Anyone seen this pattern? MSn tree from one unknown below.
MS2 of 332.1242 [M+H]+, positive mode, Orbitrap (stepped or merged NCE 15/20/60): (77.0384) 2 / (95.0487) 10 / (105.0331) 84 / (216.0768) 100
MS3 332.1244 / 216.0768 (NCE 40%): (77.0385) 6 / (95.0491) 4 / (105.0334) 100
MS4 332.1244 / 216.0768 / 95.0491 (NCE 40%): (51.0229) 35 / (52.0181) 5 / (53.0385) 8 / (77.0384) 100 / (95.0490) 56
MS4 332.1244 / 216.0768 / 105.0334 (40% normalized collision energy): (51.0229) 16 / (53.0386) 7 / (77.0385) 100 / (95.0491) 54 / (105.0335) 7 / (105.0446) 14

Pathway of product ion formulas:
C16H18N3O5+, minus C5H8O3 gives C11H10N3O2+, minus C4H5N3O gives C7H5O+
Question: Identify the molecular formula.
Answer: C16H17N3O5
Question: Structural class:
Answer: Pyrimidine 2-deoxyribonucleosides
Question: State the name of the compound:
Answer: N4-Benzoyl-2'-deoxycytidine
Question: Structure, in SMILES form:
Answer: O=C(Nc1ccn(C2CC(O)C(CO)O2)c(=O)n1)c1ccccc1
